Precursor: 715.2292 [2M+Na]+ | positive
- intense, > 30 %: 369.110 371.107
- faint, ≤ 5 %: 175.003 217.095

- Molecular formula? C17H19ClN4O2
- Enter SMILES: O=C(NCc1nc(-c2cccc(Cl)c2)no1)N1CCC2(CCC2)C1
- MS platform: Bruker timsTOF Pro 2
- Energy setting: 40 eV
- Collision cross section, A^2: 253.2
